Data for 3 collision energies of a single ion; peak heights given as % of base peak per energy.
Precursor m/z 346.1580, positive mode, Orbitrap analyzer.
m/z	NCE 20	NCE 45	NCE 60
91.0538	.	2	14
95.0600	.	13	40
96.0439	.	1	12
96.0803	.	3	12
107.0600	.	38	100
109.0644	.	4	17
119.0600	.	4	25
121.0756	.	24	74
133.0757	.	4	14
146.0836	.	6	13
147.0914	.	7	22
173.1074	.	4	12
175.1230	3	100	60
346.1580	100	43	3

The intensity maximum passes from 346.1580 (C18H24N3O2S+) at low energy to 107.0600 (C6H7N2+) at high energy.
adduct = [M+H]+
fragments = 175.1230 C11H15N2+, 173.1074 C11H13N2+, 147.0914 C9H11N2+, 146.0836 C9H10N2+, 133.0757 C8H9N2+, 121.0756 C7H9N2+, 119.0600 C7H7N2+, 107.0600 C6H7N2+
formula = C18H23N3O2S
smiles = Cc1cccc(S(=O)(=O)NCC2CCN(c3ccccn3)CC2)c1
